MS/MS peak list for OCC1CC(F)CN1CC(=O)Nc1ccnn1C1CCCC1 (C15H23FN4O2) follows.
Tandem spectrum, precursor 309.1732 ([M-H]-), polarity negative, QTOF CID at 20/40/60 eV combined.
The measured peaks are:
m/z 82.0404:68 [C3H4N3-] 108.0567:2 [C5H6N3-] 150.1036:31 [C8H12N3-] 176.1222:2 191.0934:9 [C9H11N4O-] 203.0960:3 257.1430:4 [C11H18FN4O2-] 259.1565:28 [C14H19N4O-] 271.1563:6 [C15H19N4O-] 289.1673:80 [C15H21N4O2-] 309.1728:100 [C15H22FN4O2-]
